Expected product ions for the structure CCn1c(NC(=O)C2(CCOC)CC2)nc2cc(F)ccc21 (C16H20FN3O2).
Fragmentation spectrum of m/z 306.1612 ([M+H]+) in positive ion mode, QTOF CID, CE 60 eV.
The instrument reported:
# intense
77.040; 85.066 [C5H9O+]; 95.050; 150.047 [C7H5FN3+]; 178.042 [C8H5FN3O+]
# moderate
67.055 [C5H7+]; 108.026; 110.041; 125.051; 136.043 [C7H5FN2+]; 137.052 [C7H6FN2+]; 151.055; 152.064 [C7H7FN3+]; 164.062 [C8H7FN3+]; 178.078 [C9H9FN3+]; 206.073 [C10H9FN3O+]
CCS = 169.5
